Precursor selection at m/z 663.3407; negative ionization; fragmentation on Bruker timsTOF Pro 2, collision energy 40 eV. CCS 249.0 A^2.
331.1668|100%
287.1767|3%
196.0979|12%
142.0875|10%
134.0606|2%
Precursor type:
[2M-H]-
What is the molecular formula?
C18H24N2O4
What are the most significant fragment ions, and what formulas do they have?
331.1668 C18H23N2O4-, 287.1767 C17H23N2O2-, 196.0979 C10H14NO3-, 142.0875 C7H12NO2-
Double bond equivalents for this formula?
8
Translate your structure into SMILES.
Cc1ccccc1C(=O)NCCC(=O)NC1(C(=O)O)CCCCC1
